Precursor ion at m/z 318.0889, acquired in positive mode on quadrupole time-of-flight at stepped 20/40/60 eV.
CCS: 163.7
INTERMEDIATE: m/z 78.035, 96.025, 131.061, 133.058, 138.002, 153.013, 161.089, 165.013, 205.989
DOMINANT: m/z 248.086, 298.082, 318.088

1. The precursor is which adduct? [M+H]+
2. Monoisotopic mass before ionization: 317.0810
3. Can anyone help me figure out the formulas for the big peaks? 298.082 C13H14F2N3OS+; 248.086 C12H14N3OS+; 205.989 C7H3F3NOS+
4. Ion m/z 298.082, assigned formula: C13H14F2N3OS+
5. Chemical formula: C13H14F3N3OS
6. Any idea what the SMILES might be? CCN(CC(C)C#N)C(=O)c1cccnc1SC(F)(F)F
